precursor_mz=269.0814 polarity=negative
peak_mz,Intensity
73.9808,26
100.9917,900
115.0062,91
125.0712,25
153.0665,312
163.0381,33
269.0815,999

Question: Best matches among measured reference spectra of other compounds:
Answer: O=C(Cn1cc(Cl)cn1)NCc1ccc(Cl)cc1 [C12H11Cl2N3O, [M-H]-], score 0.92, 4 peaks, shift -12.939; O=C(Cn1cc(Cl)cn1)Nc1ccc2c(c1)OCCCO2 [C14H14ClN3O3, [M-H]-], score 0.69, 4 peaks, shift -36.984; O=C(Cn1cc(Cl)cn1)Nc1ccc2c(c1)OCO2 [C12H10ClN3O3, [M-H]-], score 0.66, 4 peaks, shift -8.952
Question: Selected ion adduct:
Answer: [M-H]-
Question: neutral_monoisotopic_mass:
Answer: 270.0884
Question: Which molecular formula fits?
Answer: C11H15ClN4O2
Question: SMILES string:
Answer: O=C(Cn1cc(Cl)cn1)NCC(=O)N1CCCC1
Question: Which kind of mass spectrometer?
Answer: Bruker timsTOF Pro 2
Question: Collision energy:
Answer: stepped 20/40/60 eV
Question: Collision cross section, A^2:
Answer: 162.2
